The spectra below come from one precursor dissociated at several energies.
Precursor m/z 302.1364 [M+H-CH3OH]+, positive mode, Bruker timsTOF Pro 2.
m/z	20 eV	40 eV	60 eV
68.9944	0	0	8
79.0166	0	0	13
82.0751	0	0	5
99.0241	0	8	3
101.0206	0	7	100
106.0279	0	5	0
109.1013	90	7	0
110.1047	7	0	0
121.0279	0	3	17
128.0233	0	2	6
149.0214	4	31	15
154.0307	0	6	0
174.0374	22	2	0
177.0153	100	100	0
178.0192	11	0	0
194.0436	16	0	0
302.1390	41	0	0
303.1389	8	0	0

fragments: 194.0436 C7H7F3NO2+; 174.0374 C7H6F2NO2+; 149.0214 C6H4F3O+; 121.0279 C7H5O2+; 109.1013 C8H13+; 79.0166 C5H3O+
formula: C16H22F3NO3
smiles: CCC1(CC)C(NC(=O)c2cc(C)oc2C(F)(F)F)CC1OC
